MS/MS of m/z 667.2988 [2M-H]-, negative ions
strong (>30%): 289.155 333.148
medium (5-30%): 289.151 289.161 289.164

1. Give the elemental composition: C17H22N2O5
2. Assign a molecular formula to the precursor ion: C34H43N4O10-
3. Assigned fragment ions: 289.155 C16H21N2O3-
4. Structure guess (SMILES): C1CCC1Oc1cc(C(=O)NC(C(=O)O)C2CCCOC2)ccn1
5. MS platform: Bruker timsTOF Pro 2
6. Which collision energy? 40 eV
7. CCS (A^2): 262.4
